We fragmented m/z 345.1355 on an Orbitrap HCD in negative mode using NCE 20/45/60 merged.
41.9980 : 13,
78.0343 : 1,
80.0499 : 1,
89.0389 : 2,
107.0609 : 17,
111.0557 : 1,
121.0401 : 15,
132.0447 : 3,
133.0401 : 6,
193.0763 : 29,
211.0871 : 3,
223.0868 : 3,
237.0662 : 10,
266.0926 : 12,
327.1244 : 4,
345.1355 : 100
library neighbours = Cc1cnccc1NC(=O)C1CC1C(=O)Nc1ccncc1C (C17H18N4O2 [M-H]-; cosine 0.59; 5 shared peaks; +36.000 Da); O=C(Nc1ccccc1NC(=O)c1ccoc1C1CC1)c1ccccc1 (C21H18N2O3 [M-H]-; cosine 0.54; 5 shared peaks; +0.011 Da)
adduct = [M-H]-
formula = C20H18N4O2
fragments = 266.0926 C15H12N3O2-, 193.0763 C13H9N2-, 121.0401 C6H5N2O-, 107.0609 C6H7N2-, 41.9980 CNO-
diagnostic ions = 41.9980 = cyanate
rdbe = 14
groups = amide; benzene ring; pyridine
smiles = Cc1ccnc(NC(=O)c2cccc(NC(=O)c3cccnc3)c2C)c1
